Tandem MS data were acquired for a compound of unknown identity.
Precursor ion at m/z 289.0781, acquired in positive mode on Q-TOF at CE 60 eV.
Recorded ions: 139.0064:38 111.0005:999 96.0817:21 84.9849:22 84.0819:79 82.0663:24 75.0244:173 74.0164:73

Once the [M+H]+ adduct is accounted for, M = 289.0781 - 1.0073 = 288.0708 Da.
Taking C12H17ClN2O2S from the 52 candidates at 10 ppm (+3.1 ppm error, RDBE 5).
Main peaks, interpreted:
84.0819 C5H10N+, loss of C7H8ClNO2S; tetrahydropyridinium (piperidine type)
75.0244 C6H3+, loss of C6H15ClN2O2S
74.0164 C6H2+, loss of C6H16ClN2O2S
Fragmentation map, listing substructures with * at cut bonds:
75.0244 *c1cccc(*)c1
74.0164 *c1cccc(*)c1
Record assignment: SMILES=NCC1CCCCN1S(=O)(=O)c1cccc(Cl)c1; formula=C12H17ClN2O2S
